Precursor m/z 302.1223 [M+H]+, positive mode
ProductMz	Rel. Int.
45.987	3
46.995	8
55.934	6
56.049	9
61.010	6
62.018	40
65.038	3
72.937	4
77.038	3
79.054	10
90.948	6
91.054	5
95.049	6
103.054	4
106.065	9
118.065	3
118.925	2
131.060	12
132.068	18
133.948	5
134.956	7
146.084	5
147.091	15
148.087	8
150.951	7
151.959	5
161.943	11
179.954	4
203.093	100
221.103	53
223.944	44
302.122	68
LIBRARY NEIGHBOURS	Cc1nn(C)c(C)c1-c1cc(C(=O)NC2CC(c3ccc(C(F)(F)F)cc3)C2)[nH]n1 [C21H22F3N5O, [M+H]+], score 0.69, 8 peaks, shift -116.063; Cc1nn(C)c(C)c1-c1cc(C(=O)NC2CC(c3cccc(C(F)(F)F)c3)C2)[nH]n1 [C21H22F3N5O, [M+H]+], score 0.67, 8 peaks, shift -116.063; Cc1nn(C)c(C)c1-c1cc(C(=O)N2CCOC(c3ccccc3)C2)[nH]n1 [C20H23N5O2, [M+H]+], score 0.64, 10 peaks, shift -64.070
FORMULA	C12H14F3N5O
FRAGMENTS	203.093 C10H11N4O+
GROUPS	amide, pyrazole, trifluoromethyl
SMILES	[nH]1nc(-c2c(C)nn(C)c2C)cc1C(=O)NCC(F)(F)F
INSTRUMENT	Orbitrap ID-X
COLLISION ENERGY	stepped or merged NCE 20/30/60
